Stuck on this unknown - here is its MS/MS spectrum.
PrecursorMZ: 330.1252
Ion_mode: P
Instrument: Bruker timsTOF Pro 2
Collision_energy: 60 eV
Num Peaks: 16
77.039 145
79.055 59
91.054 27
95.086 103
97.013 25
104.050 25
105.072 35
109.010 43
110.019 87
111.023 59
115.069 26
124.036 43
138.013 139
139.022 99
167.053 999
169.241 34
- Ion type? [M+Na]+
- Assigned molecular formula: C15H21N3O2S
- Any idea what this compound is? 5-methyl-N-[2-(5-methyl-1,2,4-oxadiazol-3-yl)propan-2-yl]-4-propylthiophene-2-carboxamide
- Elucidated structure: CCCc1cc(C(=O)NC(C)(C)c2noc(C)n2)sc1C
